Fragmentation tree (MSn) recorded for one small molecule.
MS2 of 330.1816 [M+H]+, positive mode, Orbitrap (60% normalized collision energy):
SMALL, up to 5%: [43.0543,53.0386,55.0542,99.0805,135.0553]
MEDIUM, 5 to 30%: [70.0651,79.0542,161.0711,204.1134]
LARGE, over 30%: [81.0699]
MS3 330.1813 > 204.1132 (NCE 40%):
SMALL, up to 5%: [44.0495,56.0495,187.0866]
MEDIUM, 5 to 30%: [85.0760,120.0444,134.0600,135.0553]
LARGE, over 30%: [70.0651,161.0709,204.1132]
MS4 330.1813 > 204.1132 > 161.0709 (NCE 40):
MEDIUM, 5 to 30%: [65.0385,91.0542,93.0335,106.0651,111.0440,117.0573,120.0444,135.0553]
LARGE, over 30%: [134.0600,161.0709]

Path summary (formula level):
C18H24N3O3+ -(C7H10O2)-> C11H14N3O+ -(C2H5N)-> C9H9N2O+
Formula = C18H23N3O3
Smiles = CC1(C)CCC(C(=O)N2CCN(c3nc4ccccc4o3)CC2)O1
